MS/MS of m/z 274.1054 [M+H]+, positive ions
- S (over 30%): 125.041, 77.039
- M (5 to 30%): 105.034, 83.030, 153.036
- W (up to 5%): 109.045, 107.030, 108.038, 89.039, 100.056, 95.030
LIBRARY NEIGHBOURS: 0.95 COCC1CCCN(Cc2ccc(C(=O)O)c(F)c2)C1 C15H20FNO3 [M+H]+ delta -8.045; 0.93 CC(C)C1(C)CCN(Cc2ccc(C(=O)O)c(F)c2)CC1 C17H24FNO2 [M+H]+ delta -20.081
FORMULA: C13H14F3NO2
FRAGMENTS: 153.036 C8H6FO2+; 109.045 C7H6F+
DIAGNOSTIC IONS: 109.045 = fluorobenzyl
SMILES: O=C(O)c1ccc(CN2CCC(F)(F)CC2)cc1F
INSTRUMENT: Bruker timsTOF Pro 2
COLLISION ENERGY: 60 eV
CCS: 162.7
